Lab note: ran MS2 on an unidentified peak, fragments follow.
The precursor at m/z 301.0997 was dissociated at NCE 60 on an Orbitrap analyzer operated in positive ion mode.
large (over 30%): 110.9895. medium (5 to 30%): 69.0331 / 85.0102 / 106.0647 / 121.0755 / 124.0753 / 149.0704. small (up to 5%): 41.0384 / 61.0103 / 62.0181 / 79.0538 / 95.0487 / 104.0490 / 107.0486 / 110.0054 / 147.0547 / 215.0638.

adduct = [M+H]+
formula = C16H16N2O2S
smiles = c1ccsc1C(=O)Nc1cccc(NC(=O)C2CC2)c1C
